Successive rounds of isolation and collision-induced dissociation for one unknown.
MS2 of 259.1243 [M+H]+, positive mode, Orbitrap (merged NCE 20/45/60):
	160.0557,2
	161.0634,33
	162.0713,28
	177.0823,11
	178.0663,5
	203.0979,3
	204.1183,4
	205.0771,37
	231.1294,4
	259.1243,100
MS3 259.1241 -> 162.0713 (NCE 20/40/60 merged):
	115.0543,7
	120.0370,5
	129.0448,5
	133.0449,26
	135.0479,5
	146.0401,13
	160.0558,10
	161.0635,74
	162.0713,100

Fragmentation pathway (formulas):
C15H16FN2O+ -(C5H7NO)-> C10H9FN+
formula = C15H15FN2O
smiles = Cc1cc(C(=O)NCC2CC2)c2ccc(F)cc2n1
